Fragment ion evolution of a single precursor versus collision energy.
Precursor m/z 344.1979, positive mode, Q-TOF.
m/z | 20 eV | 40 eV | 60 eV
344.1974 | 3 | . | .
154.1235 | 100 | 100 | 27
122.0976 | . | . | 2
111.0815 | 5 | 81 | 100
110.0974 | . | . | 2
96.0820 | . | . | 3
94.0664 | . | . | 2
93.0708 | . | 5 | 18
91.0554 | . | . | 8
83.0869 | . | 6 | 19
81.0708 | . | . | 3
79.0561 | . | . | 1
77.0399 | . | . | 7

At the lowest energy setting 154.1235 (C9H16NO+) is the base peak; at the highest, 111.0815 (C7H11O+) is.
1. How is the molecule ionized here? [M+H]+
2. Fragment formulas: 154.1235 C9H16NO+, 111.0815 C7H11O+, 93.0708 C7H9+, 83.0869 C6H11+
3. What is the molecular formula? C19H25N3O3
4. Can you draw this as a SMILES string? COc1cc(-c2noc(CN3CCC4(CCCOC4)C3)n2)ccc1C
5. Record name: 2-{[3-(3-methoxy-4-methylphenyl)-1,2,4-oxadiazol-5-yl]methyl}-7-oxa-2-azaspiro[4.5]decane
